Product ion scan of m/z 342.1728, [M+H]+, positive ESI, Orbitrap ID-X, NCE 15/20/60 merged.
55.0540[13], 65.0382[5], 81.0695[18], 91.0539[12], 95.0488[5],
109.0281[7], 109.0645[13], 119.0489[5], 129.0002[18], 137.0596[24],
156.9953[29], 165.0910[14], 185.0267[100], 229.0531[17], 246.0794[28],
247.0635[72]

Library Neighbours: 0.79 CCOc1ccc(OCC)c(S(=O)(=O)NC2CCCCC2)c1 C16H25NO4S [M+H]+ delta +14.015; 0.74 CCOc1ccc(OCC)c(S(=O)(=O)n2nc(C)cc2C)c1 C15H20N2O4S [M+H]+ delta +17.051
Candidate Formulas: C10H22ClF2N9 (+0.1 ppm), C17H27NO4S (-1.6 ppm), C10H27N7O2S2 (-3.6 ppm), C21H19N5 (+4.3 ppm), C17H24FNO5 (+4.9 ppm); 19 CHNOPSFCl formulas within 5 ppm
Formula: C17H27NO4S
Groups: sulfonamide, benzene ring
Smiles: CCOc1ccc(OCC)c(S(=O)(=O)NC2CCCCCC2)c1
